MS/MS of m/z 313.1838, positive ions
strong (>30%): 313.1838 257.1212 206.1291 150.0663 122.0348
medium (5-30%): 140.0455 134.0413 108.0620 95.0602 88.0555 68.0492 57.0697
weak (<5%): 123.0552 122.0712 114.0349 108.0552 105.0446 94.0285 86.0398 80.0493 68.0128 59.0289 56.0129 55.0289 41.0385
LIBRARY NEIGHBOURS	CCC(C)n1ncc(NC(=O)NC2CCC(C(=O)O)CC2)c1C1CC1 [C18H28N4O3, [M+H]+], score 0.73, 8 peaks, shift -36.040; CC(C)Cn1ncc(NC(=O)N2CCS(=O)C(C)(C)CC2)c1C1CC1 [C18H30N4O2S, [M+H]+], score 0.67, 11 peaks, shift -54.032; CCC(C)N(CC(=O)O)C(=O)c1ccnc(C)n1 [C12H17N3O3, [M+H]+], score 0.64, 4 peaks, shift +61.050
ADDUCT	[M+H]+
CANDIDATE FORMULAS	C15H22F2N4O (+1.1 ppm), C12H29ClN4OS (+4.7 ppm), C18H21FN4 (+4.8 ppm); 13 CHNOPSFCl formulas within 5 ppm
FORMULA	C15H22F2N4O
FRAGMENTS	257.1212 C11H15F2N4O+, 206.1291 C11H16N3O+, 150.0663 C7H8N3O+, 108.0620 C4H8F2N+, 68.0492 C4H6N+
SMILES	CCC(C)n1ncc(NC(=O)N2CCC(F)(F)C2)c1C1CC1
INSTRUMENT	Orbitrap ID-X
COLLISION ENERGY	NCE 20/30/60 merged
